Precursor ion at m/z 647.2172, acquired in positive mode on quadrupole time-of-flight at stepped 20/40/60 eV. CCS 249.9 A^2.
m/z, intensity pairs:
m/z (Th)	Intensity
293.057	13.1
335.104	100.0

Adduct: [2M+Na]+
Formula: C14H20N2O4S
Name: N-(3-methyl-1,1-dioxo-1lambda6-thiolan-3-yl)-2-(propan-2-yloxy)pyridine-3-carboxamide
Smiles: CC(C)Oc1ncccc1C(=O)NC1(C)CCS(=O)(=O)C1
